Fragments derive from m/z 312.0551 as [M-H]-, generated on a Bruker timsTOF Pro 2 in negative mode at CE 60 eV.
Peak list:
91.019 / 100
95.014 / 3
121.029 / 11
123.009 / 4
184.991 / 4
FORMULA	C13H15NO6S
PRECURSOR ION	C13H14NO6S-
FRAGMENTS	184.991 C7H5O4S-, 121.029 C7H5O2-, 91.019 C6H3O-
SMILES	CC1CN(S(=O)(=O)c2cccc3c2OCO3)CC1C(=O)O
